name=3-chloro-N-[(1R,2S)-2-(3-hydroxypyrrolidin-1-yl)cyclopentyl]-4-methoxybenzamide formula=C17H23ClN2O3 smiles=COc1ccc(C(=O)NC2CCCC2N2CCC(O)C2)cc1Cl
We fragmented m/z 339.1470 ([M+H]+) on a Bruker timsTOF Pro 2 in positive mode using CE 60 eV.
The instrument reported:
(169.006 999), (77.039 281), (141.011 248), (125.987 219), (111.000 215), (128.003 213)
(143.027 122), (108.057 93), (67.055 69)
